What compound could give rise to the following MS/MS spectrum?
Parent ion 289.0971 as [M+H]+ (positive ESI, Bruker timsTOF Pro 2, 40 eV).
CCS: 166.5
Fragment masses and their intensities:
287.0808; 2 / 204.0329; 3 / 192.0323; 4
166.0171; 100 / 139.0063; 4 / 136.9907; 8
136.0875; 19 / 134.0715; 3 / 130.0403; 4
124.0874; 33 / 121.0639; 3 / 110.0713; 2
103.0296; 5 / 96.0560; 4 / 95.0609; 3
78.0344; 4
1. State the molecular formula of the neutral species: C13H13ClN6
2. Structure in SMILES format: Cc1nc(C2CCN(c3ncc(C#N)cc3Cl)C2)n[nH]1
3. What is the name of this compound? 5-chloro-6-[3-(5-methyl-1H-1,2,4-triazol-3-yl)pyrrolidin-1-yl]pyridine-3-carbonitrile
